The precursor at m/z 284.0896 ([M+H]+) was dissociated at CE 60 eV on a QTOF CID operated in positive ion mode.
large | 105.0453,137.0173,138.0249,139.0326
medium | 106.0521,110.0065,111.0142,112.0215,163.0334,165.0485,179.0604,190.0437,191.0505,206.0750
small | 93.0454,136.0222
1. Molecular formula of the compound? C12H17N3OS2
2. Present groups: aniline nitrogen; thiophene; pyrimidine
3. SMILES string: Cc1nc(NCC(C)S(C)=O)c2c(C)csc2n1
4. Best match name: N-(2-methanesulfinylpropyl)-2,5-dimethylthieno[2,3-d]pyrimidin-4-amine
